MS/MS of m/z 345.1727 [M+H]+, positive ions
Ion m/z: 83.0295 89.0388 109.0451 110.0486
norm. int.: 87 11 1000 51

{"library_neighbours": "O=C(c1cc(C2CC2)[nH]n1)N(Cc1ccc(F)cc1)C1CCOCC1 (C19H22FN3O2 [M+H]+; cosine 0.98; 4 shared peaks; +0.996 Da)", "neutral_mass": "344.1649", "candidate_formulas": "C18H21FN4O2 (+1.7 ppm), C15H25ClF4N2 (+3.4 ppm), C15H27F3O3S (+6.2 ppm), C14H27ClF2N2O3 (-7.0 ppm); 54 CHNOPSFCl formulas within 10 ppm", "formula": "C18H21FN4O2", "fragments": "109.0451 C7H6F+", "diagnostic_ions": "109.0451 = fluorobenzyl", "smiles": "COc1ccc(C(=O)NC2CCN(Cc3ccccc3F)CC2)nn1", "instrument": "Bruker timsTOF Pro 2", "collision_energy": "60 eV", "ccs": "181.6"}
